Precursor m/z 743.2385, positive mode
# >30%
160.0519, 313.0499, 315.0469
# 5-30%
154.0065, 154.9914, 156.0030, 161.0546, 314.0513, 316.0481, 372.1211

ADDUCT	[2M+H]+
NEUTRAL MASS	371.1149
FORMULA	C18H18ClN5O2
FRAGMENTS	154.0065 C7H5ClNO+
NAME	N-[3-chloro-4-(propylcarbamoyl)phenyl]-3-methyl-2H-pyrazolo[3,4-b]pyridine-5-carboxamide
SMILES	CCCNC(=O)c1ccc(NC(=O)c2cnc3n[nH]c(C)c3c2)cc1Cl
INSTRUMENT	Bruker timsTOF Pro 2
COLLISION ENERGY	60 eV
CCS	270.4
